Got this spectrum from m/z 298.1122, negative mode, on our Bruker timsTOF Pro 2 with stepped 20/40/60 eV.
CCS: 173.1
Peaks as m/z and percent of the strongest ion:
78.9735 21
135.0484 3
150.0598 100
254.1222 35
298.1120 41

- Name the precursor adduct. [M-H]-
- Characteristic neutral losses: CO2 (carbon dioxide) to 254.1222
- State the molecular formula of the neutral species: C14H21NO4S
- Putative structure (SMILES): Cc1cc(CNS(=O)(=O)CC(C)(C)C)ccc1C(=O)O
